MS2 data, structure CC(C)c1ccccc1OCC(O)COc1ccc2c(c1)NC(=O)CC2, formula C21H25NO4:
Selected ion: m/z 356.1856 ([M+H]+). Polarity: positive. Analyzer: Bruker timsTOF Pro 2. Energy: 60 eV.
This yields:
91.0550 (49, C7H7+), 105.0706 (60, C8H9+), 118.0661 (56, C8H8N+), 122.0607 (43, C7H8NO+), 146.0608 (57, C9H8NO+), 163.0638 (88, C9H9NO2+), 174.0920 (93, C11H12NO+), 176.0715 (100, C10H10NO2+)
CCS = 180.2
